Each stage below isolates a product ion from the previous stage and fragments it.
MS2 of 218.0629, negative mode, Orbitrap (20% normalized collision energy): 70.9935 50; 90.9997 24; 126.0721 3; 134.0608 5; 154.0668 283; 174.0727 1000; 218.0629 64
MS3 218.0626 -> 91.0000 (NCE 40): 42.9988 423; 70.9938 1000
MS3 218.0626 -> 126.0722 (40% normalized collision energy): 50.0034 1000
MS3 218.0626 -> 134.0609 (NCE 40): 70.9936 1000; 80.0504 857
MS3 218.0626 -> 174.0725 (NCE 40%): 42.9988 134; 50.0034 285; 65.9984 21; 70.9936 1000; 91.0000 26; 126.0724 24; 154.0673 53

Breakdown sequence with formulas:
C9H10F2NO3- -(C2HFO3)-> C7H9FN-
C9H10F2NO3- -(CH2F2O2)-> C8H8NO-
C9H10F2NO3- -(CO2)-> C8H10F2NO-
ADDUCT: [M-H]-
FORMULA: C9H11F2NO3
SMILES: CC(C)(C)c1nc(C(F)F)c(C(=O)O)o1
